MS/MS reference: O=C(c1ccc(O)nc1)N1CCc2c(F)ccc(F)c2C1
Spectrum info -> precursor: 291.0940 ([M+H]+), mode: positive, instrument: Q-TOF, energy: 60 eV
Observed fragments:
{78.034(100.0%) [C5H4N+] | 153.040(72.7%) [C8H5F2N+] | 151.036(69.9%) [C9H5F2+] | 133.044(67.4%) [C9H6F+] | 127.036(51.1%) [C7H5F2+] | 203.055(41.1%) | 178.046(36.7%) [C10H6F2N+] | 106.029(34.2%) [C6H4NO+]}
Ion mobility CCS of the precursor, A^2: 171.1
